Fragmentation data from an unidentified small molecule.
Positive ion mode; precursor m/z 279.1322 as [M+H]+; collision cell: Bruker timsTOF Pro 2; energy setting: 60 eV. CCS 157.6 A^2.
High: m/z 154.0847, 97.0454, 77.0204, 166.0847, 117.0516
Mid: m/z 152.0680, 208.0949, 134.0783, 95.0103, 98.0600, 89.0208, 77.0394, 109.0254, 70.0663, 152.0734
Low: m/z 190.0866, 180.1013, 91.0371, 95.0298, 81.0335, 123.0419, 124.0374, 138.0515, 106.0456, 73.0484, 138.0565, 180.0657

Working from [M+H]+: M = 279.1322 - 1.0073 = 278.1249 Da.
Neutral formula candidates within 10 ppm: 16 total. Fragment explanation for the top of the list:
C12H17F3N2O2 +2.6 ppm, 98%
C10H14N8O2 +3.4 ppm, 82%
C12H20F2N2OS -5.5 ppm, 89%
m/z 95.0103 fits C3H2F3+ from C12H17F3N2O2 but has no sub-formula in C12H20F2N2OS.
Assigned: C12H17F3N2O2; ppm error +2.6; rings + double bonds 4.
Going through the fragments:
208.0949 C9H13F3NO+, loss of C3H5NO
166.0847 C7H11F3N+, loss of C5H7NO2
154.0847 C6H11F3N+, loss of C6H7NO2
152.0680 C6H9F3N+, loss of C6H9NO2
134.0783 C6H10F2N+, loss of C6H8FNO2
117.0516 C6H7F2+, loss of C6H11FN2O2
77.0204 C3H3F2+, loss of C9H15FN2O2
Fragments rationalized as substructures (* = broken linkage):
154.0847 *N1CCCC(C(F)(F)F)C1
152.0680 *N1CCCC(C(F)(F)F)C1
Which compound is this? 5-[3-(trifluoromethyl)piperidine-1-carbonyl]piperidin-2-one, C12H17F3N2O2, SMILES O=C1CCC(C(=O)N2CCCC(C(F)(F)F)C2)CN1.
